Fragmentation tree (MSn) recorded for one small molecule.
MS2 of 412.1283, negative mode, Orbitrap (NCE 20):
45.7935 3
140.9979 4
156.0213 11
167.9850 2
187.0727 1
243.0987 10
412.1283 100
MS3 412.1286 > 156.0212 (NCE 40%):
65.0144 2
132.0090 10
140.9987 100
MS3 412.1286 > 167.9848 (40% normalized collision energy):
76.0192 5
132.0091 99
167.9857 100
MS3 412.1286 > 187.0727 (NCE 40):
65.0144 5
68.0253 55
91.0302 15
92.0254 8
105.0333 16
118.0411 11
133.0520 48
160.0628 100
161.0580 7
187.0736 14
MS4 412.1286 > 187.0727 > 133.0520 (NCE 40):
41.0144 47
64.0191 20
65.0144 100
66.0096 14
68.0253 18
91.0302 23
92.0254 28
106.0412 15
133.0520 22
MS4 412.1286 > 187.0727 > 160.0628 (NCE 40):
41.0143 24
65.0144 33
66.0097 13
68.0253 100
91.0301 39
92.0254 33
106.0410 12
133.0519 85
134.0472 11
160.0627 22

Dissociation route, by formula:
C19H19ClN7O2- -(C12H16N6)-> C7H3ClNO2-
C19H19ClN7O2- -(C11H12ClNO2)-> C8H7N6- -(C2H2N2)-> C6H5N4-
C19H19ClN7O2- -(C11H12ClNO2)-> C8H7N6- -(CHN)-> C7H6N5-
ADDUCT: [M-H]-
FORMULA: C19H20ClN7O2
SMILES: COc1ccc(Cl)cc1NC(=O)C1CCCN(c2cc(-n3cncn3)ncn2)C1
